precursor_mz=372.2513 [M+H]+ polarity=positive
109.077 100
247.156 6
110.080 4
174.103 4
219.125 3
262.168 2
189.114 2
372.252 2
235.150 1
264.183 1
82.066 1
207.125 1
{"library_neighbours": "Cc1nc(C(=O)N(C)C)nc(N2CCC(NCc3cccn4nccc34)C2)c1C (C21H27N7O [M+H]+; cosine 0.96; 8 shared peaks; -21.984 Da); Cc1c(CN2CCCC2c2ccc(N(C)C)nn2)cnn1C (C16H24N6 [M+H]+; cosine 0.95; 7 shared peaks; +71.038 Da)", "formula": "C19H29N7O", "groups": "amide; secondary amine; pyrrolidine; pyrazole; pyrimidine", "smiles": "C1CC(NCc2nn(C)cc2C)CN1c1nc(C(=O)N(C)C)nc(C)c1C", "instrument": "Bruker timsTOF Pro 2", "collision_energy": "40 eV", "ccs": "194.3"}
